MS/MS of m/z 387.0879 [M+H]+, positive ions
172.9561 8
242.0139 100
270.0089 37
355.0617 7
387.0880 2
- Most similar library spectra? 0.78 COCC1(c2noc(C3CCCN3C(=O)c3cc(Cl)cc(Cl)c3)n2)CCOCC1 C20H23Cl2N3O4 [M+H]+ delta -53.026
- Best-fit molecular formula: C17H20Cl2N2O4
- Neutral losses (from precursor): CH4O (methanol) to 355.0617
- Structural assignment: N(CC(C)C(=O)OC)C(=O)C1CCCN1C(=O)c1cc(Cl)cc(Cl)c1
- Instrument: Bruker timsTOF Pro 2
- Collision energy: 20 eV
- Collision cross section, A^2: 193.8
